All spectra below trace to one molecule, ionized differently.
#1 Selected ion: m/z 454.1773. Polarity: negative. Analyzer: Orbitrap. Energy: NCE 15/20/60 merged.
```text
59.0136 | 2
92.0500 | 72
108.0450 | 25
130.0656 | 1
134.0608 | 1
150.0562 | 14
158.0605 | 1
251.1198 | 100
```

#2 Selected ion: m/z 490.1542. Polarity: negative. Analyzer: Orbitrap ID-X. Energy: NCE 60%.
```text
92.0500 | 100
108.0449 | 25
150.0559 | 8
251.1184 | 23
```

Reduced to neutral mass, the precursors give 455.1846 from 454.1773 as [M-H]-; 455.1848 from 490.1542 as [M+Cl]-.
FORMULA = C27H25N3O4
FRAGMENTS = from the [M-H]- precursor, 251.1198 C16H15N2O-; 150.0562 C8H8NO2-; 108.0450 C6H6NO-; 92.0500 C6H6N-
SMILES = C1(C(=O)Nc2ccccc2)CCc2ccccc2N1C(=O)C1CN(C(C)=O)c2ccccc2O1
